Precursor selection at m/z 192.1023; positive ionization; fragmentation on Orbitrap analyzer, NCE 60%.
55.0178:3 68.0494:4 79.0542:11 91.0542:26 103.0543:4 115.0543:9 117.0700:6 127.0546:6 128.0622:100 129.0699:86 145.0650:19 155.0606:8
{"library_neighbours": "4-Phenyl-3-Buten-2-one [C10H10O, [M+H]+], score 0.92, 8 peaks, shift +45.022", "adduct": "[M+H]+", "neutral_mass": "191.0946", "formula": "C11H13NO2", "precursor_ion": "C11H14NO2+", "smiles": "OC(=O)C1CCC(c2ccccc2)N1"}
